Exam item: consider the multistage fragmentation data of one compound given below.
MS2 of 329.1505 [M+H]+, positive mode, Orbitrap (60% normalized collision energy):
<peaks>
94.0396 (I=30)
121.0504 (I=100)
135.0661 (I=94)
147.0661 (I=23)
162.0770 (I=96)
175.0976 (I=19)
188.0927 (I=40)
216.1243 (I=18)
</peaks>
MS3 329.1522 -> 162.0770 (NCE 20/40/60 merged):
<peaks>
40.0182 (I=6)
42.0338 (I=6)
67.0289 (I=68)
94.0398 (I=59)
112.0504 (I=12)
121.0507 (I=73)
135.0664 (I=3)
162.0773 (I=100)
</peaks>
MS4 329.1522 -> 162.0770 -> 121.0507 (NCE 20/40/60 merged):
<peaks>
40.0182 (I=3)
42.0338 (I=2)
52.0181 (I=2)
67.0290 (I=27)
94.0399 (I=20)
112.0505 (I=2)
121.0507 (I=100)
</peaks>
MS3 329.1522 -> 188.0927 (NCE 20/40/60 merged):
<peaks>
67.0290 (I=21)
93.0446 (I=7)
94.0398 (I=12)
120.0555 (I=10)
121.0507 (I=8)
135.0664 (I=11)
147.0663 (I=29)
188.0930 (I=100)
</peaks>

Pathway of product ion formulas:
C16H18FN6O+ -(C9H10FNO)-> C7H8N5+ -(C2H3N)-> C5H5N4+
C16H18FN6O+ -(C7H8FNO)-> C9H10N5+
formula: C16H17FN6O
smiles: Cc1nnc2c(N3CCC(COc4ccc(F)cn4)C3)nccn12
